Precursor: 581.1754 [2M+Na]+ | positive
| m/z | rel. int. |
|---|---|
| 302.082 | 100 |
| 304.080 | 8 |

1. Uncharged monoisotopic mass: 279.0929
2. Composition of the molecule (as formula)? C14H17NO3S
3. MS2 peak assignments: 302.082 C14H17NNaO3S+
4. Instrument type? Bruker timsTOF Pro 2
5. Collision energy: 20 eV
6. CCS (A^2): 241.0
